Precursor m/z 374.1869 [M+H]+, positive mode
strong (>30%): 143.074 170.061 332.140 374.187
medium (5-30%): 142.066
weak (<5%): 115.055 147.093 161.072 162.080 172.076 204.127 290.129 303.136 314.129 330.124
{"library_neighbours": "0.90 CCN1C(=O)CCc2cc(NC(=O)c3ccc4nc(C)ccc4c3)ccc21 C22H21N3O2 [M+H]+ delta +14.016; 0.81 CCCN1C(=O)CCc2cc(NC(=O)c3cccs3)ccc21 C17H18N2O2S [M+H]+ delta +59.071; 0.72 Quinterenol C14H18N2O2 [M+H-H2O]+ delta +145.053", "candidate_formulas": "C23H23N3O2 (+1.6 ppm), C15H24F5N3O2 (+2.0 ppm), C14H30Cl2FN5O (-4.1 ppm), C11H29FN7O2PS (-7.7 ppm), C15H30F2NO5P (-9.0 ppm); 69 CHNOPSFCl formulas within 10 ppm", "formula": "C23H23N3O2", "fragments": "332.140 C20H18N3O2+, 170.061 C11H8NO+, 143.074 C10H9N+", "rdbe": "14", "smiles": "C1(=O)CCc2cc(NC(=O)c3ccc4nc(C)ccc4c3)ccc2N1CCC", "instrument": "Bruker timsTOF Pro 2", "collision_energy": "40 eV", "ccs": "206.8"}
